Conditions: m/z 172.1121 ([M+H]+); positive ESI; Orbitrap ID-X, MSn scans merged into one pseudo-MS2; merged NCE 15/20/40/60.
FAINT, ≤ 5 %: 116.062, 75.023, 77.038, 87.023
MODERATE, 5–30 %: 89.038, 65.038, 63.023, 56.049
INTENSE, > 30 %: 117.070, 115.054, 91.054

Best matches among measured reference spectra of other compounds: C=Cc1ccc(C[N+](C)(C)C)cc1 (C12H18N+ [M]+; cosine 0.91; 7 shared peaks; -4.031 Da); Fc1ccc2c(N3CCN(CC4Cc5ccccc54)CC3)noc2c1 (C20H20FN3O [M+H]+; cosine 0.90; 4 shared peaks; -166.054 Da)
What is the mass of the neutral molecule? 171.1048
Top-ranked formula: C12H13N
Classification: Benzenoids / Indanes
Molecular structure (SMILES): C#CCNC1CCc2ccccc21
Which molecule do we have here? rasagiline
